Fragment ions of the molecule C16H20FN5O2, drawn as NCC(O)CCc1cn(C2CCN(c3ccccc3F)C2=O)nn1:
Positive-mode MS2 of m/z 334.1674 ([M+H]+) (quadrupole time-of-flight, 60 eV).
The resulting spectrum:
        mz     height
   77.0394         35
   82.0656          9
   93.0577         10
   94.0658         18
   95.0298         33
  103.0547         11
  109.0449          9
  109.0767          8
  122.0407         99
  124.0563        100
  130.0657         16
  135.0485         26
  150.0723         22
  178.0670         44
